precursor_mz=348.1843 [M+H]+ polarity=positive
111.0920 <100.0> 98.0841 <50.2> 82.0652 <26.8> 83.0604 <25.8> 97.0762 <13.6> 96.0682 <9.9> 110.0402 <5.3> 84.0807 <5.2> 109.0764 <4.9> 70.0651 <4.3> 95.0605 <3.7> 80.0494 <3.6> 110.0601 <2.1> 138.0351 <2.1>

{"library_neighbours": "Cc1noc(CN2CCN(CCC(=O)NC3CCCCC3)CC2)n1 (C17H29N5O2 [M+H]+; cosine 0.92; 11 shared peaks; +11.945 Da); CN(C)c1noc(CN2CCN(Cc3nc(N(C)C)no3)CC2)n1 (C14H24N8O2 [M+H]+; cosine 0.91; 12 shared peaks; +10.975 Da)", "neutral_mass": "347.1758", "formula": "C17H22FN5O2", "precursor_ion": "C17H23FN5O2+", "name": "N-(2-fluorophenyl)-3-{4-[(3-methyl-1,2,4-oxadiazol-5-yl)methyl]piperazin-1-yl}propanamide", "smiles": "Cc1noc(CN2CCN(CCC(=O)Nc3ccccc3F)CC2)n1", "instrument": "Bruker timsTOF Pro 2", "collision_energy": "60 eV", "ccs": "188.5"}
